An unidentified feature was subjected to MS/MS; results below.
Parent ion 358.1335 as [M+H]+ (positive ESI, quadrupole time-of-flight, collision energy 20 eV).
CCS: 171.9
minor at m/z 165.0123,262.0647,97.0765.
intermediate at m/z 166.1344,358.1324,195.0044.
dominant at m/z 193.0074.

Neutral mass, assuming [M+H]+: 358.1335 - 1.0073 = 357.1262 Da.
75 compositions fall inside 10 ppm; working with C17H19N5O2S (+0.8 ppm; RDBE 11).
Which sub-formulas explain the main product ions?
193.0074 C8H5N2O2S+, loss of C9H15N3
166.1344 C9H16N3+, loss of C8H4N2O2S
165.0123 C7H5N2OS+, loss of C10H15N3O
Fragments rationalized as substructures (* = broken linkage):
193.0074 *C(=O)Cn1cnc2sccc2c1=O
166.1344 *N1CCCC1c1c(C)n[nH]c1C
165.0123 *Cn1cnc2sccc2c1=O
Formula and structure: C17H19N5O2S; Cc1n[nH]c(C)c1C1CCCN1C(=O)Cn1cnc2sccc2c1=O
